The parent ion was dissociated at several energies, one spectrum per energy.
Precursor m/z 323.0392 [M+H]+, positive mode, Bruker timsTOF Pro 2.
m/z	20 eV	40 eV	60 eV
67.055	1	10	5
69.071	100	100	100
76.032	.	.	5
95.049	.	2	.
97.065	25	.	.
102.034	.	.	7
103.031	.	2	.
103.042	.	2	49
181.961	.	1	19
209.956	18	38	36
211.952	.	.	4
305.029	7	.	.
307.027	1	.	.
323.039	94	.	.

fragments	209.956 C8H5BrNO+, 181.961 C7H5BrN+, 103.042 C7H5N+, 97.065 C6H9O+, 69.071 C5H9+, 67.055 C5H7+
formula	C14H15BrN2O2
smiles	CC1(C(=O)NCc2nc3cc(Br)ccc3o2)CCC1
